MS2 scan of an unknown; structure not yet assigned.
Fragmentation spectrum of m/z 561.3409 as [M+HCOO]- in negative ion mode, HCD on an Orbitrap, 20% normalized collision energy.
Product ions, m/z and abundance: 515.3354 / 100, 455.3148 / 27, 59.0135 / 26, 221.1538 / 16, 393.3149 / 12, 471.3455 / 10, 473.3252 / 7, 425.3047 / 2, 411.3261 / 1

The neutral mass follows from [M+HCOO]- as 561.3409 - 44.9982 = 516.3427 Da.
55 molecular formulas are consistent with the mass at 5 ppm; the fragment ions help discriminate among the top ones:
C32H49FO2S -2.0 ppm, 96%
C25H49N4O5P -2.6 ppm, 100%
C26H49ClN4O4 -3.0 ppm, 100%
C31H48O6 -4.6 ppm, 100%
Tied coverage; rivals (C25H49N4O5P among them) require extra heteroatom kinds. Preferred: C31H48O6, -4.6 ppm, RDBE 8.
Can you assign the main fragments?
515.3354 C31H47O6-, loss of formic acid from the adduct (CH2O2)
473.3252 C29H45O5-, loss of C3H4O3
471.3455 C30H47O4-, loss of C2H2O4
455.3148 C29H43O4-, loss of C3H6O4
393.3149 C28H41O-, loss of C4H8O7
221.1538 C14H21O2-, loss of C18H28O6
59.0135 C2H3O2-, loss of C30H46O6; acetate or sugar cross-ring ion
Natural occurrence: Escherichia coli
Answer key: fusidic acid (C31H48O6); SMILES CC(=O)OC1CC2(C)C(CC(O)C3C4(C)CCC(O)C(C)C4CCC32C)C1=C(CCC=C(C)C)C(=O)O
